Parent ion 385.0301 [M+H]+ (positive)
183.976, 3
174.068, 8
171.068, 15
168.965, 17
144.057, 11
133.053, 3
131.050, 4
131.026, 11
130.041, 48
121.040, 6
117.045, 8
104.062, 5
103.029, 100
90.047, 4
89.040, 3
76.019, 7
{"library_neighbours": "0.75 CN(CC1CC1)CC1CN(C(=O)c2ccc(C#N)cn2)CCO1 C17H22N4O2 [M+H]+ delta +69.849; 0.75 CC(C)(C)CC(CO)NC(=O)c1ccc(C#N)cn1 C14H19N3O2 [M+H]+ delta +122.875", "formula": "C17H13BrN4O2", "fragments": "174.068 C9H8N3O+; 171.068 C9H7N4+; 168.965 C7H6Br+; 144.057 C8H6N3+; 131.026 C7H3N2O+; 130.041 C7H4N3+; 117.045 C7H5N2+; 103.029 C6H3N2+", "smiles": "N#Cc1ccc(C(=O)N2CCNC(=O)C2c2ccc(Br)cc2)nc1", "instrument": "Bruker timsTOF Pro 2", "collision_energy": "60 eV", "ccs": "185.4"}
